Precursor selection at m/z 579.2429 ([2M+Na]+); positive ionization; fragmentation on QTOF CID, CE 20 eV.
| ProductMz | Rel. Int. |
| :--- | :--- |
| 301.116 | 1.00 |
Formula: C14H18N2O4
Fragments: 301.116 C14H18N2NaO4+
